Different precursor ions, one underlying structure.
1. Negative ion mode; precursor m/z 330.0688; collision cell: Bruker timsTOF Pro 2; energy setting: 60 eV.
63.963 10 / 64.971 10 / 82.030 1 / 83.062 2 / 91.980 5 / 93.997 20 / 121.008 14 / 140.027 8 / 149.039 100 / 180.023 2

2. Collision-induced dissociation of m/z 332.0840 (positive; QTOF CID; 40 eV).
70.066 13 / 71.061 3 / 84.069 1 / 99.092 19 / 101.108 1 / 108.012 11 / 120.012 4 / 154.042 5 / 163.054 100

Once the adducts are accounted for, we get 331.0761 from 330.0688 as [M-H]-, 331.0767 from 332.0840 as [M+H]+.
Formula	C13H18ClN3O3S
Fragments	from the [M+H]+ precursor, 163.054 C5H11N2O2S+; 154.042 C8H9ClN+; 108.012 C2H6NO2S+; 99.092 C5H11N2+; 70.066 C4H8N+
Smiles	Cc1ccc(NC(=O)CN2CCCN(C)S2(=O)=O)cc1Cl
